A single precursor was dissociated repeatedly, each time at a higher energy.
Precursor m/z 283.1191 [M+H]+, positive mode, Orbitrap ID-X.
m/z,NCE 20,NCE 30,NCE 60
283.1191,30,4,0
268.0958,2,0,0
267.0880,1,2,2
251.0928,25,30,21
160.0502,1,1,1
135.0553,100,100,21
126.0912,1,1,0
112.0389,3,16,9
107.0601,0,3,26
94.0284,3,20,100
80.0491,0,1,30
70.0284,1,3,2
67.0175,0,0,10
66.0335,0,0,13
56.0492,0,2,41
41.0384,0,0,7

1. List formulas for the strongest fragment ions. 251.0928 C14H11N4O+, 135.0553 C7H7N2O+, 107.0601 C6H7N2+
2. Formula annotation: C15H14N4O2
3. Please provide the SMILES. c1(-c2ccccc2OC)noc(-c2cnc(C)nc2C)n1
